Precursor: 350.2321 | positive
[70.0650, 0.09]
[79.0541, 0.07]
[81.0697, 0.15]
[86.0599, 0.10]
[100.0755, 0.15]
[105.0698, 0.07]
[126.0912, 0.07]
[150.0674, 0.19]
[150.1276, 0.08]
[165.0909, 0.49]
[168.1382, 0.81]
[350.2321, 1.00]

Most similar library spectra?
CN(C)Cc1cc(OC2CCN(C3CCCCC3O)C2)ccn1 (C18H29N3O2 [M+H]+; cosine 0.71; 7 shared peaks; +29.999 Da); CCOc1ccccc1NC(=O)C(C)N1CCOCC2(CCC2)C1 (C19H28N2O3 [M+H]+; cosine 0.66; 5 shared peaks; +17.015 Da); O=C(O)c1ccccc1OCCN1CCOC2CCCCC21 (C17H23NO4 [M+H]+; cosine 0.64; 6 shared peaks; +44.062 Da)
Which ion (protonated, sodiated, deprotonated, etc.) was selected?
[M+H]+
Anyone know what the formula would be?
C20H31NO4
Compound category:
Phenols / Tyrosols and derivatives
Best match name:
Vernakalant
Give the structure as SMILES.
O(CCc1ccc(OC)c(OC)c1)C1CCCCC1N1CCC(O)C1
Instrument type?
Orbitrap ID-X
Energy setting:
merged NCE 20/45/60
